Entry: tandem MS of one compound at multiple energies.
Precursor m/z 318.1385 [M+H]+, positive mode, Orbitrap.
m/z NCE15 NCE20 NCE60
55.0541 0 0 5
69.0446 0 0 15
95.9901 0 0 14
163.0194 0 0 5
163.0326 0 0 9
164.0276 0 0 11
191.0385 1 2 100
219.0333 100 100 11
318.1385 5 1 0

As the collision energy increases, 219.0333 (C9H7N4OS+) gives way to 191.0385 (C8H7N4S+) as the dominant ion.
Fragments	219.0333 C9H7N4OS+; 191.0385 C8H7N4S+; 164.0276 C7H6N3S+; 95.9901 C4H2NS+; 69.0446 C3H5N2+
Formula	C15H19N5OS
Smiles	O=C(CSc1ccc(-n2cccn2)nn1)NC1CCCCC1
